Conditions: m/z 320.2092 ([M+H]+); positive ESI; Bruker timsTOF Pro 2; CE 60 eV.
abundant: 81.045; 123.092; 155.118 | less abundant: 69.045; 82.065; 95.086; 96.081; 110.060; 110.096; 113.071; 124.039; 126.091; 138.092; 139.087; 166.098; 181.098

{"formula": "C16H25N5O2", "smiles": "CC(CNC(=O)N1CCC2(CC1)CNC(=O)C2)Cn1cccn1", "name": "N-[2-methyl-3-(1H-pyrazol-1-yl)propyl]-3-oxo-2,8-diazaspiro[4.5]decane-8-carboxamide"}
